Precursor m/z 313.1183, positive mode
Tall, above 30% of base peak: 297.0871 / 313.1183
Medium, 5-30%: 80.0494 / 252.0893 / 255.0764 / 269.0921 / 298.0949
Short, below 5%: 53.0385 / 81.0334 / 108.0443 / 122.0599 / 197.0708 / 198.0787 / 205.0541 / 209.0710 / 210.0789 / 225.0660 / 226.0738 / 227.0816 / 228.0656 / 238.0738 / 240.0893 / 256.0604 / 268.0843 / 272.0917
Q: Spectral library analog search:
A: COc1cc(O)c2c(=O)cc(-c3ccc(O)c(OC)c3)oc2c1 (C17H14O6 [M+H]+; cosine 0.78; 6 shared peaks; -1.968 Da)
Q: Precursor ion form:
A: [M+H]+
Q: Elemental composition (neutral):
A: C17H16N2O4
Q: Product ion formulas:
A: 298.0949 C16H14N2O4+, 297.0871 C16H13N2O4+, 269.0921 C15H13N2O3+, 255.0764 C14H11N2O3+, 252.0893 C15H12N2O2+, 227.0816 C13H11N2O2+, 225.0660 C13H9N2O2+, 210.0789 C13H10N2O+
Q: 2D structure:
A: COc1ccc(-c2nc3ccc(NC(C)=O)cc3o2)cc1OC
Q: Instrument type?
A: Orbitrap ID-X, MSn scans merged into one pseudo-MS2
Q: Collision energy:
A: stepped or merged NCE 20/40/45/60
